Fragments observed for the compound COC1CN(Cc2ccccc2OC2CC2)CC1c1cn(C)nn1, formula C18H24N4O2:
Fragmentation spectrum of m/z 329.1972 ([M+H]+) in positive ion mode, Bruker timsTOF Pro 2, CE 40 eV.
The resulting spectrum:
1) 77.0387 Th, 28
2) 79.0543 Th, 27
3) 91.0545 Th, 1000
4) 107.0495 Th, 328
5) 117.0706 Th, 56
6) 119.0496 Th, 44
7) 119.0861 Th, 238
8) 126.0920 Th, 20
9) 127.0547 Th, 29
10) 128.0629 Th, 42
11) 129.0702 Th, 73
12) 131.0496 Th, 29
13) 132.0577 Th, 210
14) 145.0652 Th, 28
15) 147.0812 Th, 276
Ion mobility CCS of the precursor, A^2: 177.0
